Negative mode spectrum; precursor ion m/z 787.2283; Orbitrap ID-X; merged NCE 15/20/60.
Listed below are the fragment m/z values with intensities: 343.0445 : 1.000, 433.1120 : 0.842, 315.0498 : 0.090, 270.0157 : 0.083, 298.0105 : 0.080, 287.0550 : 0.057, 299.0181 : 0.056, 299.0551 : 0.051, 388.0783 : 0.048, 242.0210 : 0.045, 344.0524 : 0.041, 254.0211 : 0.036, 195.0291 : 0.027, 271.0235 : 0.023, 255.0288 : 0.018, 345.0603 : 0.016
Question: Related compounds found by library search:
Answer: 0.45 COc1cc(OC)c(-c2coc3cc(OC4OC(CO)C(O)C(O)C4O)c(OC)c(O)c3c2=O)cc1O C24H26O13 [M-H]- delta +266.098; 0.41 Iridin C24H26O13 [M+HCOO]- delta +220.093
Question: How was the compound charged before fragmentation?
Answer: [M+HCOO]-
Question: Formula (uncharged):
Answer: C33H42O19
Question: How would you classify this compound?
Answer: Flavonoids / Flavonoid glycosides
Question: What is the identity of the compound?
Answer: Troxerutin
Question: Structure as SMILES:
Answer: CC1OC(OCC2OC(Oc3c(-c4ccc(OCCO)c(OCCO)c4)oc4cc(OCCO)cc(O)c4c3=O)C(O)C(O)C2O)C(O)C(O)C1O
